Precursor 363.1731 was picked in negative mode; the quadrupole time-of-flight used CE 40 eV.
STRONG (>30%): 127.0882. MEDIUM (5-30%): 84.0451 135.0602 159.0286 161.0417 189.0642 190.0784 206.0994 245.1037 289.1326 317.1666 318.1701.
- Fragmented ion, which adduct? [M+HCOO]-
- Calc. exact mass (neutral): 318.1744
- What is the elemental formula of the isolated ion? C19H24FN2O4-
- Formula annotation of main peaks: 317.1666 C18H22FN2O2-, 206.0994 C12H13FNO-, 161.0417 C10H6FO-, 135.0602 C9H8F-, 127.0882 C6H11N2O-, 84.0451 C4H6NO-
- Deduce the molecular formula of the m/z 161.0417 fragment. C10H6FO-
- What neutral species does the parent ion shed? CH2O2 (formic acid from the adduct) to 317.1666
- MolecularFormula: C18H23FN2O2
- How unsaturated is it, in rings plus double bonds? 8
- Structural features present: amide, benzene ring, pyrrolidine, aryl fluoride
- Report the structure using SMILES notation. CC1CN(C(=O)C2(Cc3cccc(F)c3)CCC2)CC1C(N)=O
